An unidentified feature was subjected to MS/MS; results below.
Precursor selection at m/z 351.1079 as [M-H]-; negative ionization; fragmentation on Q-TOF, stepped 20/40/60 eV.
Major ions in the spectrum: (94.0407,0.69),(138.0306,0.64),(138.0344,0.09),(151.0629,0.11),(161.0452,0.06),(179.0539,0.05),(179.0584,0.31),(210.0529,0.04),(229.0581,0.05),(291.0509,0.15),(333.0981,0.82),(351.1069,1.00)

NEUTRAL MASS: 352.1147
PRECURSOR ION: C16H14F3N4O2-
FRAGMENTS: 333.0981 C16H12F3N4O-; 291.0509 C13H6F3N4O-; 179.0584 C7H7N4O2-; 151.0629 C6H7N4O-; 94.0407 C4H4N3-
NEUTRAL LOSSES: H2O (water) to 333.0981
FORMULA: C16H15F3N4O2
RDBE: 10
GROUPS: amide; alcohol; aniline nitrogen; benzene ring; pyrrolidine; trifluoromethyl
SMILES: Nc1nccnc1C(=O)N1CC(O)CC1c1cccc(C(F)(F)F)c1
